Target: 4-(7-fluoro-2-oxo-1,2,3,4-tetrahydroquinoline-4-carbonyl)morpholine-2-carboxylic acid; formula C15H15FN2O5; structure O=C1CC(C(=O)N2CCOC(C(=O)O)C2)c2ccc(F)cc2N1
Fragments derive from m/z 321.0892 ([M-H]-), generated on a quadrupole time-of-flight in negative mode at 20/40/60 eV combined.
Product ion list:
Intense [>30%]: 130.051 [C5H8NO3-]	162.036 [C9H5FNO-]	190.031 [C10H5FNO2-]	321.089 [C15H14FN2O5-] | Moderate [5-30%]: 134.041 [C8H5FN-]	164.052 [C9H7FNO-]	233.074 [C12H10FN2O2-]	277.100 [C14H14FN2O3-]
